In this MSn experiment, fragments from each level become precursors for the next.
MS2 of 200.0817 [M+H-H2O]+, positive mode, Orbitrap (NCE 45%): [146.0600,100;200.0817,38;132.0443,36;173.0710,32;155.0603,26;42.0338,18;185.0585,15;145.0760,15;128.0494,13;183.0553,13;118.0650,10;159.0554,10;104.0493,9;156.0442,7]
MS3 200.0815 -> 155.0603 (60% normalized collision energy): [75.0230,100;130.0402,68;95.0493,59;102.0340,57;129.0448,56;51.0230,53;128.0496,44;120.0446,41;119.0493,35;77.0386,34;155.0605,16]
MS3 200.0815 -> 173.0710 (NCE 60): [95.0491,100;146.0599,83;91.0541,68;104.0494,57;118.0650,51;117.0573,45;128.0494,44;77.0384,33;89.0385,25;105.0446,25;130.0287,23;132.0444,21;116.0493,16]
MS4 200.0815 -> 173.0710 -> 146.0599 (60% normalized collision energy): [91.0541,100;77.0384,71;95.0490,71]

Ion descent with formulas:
C11H10N3O+ -(CH3NO)-> C10H7N2+
C11H10N3O+ -(CHN)-> C10H9N2O+ -(CHN)-> C9H8NO+
{"formula": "C11H11N3O2", "smiles": "Cn1cc(Nc2ccccc2)c(C(=O)O)n1"}
